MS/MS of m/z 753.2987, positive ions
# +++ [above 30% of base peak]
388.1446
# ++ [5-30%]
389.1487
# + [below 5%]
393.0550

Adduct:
[2M+Na]+
So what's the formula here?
C21H20FN3O2
Instrument:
Bruker timsTOF Pro 2
CE:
60 eV
Collision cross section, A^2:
262.0
